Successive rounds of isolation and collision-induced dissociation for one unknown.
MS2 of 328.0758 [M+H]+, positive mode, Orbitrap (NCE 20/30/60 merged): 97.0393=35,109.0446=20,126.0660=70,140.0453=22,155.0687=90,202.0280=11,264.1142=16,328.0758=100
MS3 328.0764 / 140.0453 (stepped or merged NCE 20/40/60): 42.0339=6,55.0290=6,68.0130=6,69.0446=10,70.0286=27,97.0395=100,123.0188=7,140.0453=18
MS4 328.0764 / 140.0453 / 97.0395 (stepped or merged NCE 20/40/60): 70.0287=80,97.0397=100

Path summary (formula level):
C13H15FN3O4S+, minus C8H9FO2S gives C5H6N3O2+, minus CHNO gives C4H5N2O+
What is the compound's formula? C13H14FN3O4S
Top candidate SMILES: COc1ncc(NS(=O)(=O)Cc2ccccc2F)c(OC)n1
